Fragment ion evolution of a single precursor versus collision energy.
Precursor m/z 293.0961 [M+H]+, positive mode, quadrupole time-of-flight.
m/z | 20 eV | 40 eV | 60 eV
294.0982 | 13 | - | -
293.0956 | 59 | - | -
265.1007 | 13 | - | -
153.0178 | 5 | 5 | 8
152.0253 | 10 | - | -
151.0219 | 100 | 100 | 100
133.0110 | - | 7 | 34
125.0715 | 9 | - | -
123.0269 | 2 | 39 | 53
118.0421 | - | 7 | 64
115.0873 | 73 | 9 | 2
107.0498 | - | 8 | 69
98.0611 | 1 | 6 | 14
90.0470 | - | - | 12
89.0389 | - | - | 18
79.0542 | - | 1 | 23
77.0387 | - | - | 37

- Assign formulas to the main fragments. 265.1007 C13H17N2O2S+, 151.0219 C8H7OS+, 133.0110 C8H5S+, 123.0269 C7H7S+, 118.0421 C8H6O+, 115.0873 C5H11N2O+, 107.0498 C7H7O+, 98.0611 C5H8NO+
- Top-ranked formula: C14H16N2O3S
- Give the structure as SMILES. CN1CCC(NC(=O)C2CSc3ccccc3O2)C1=O
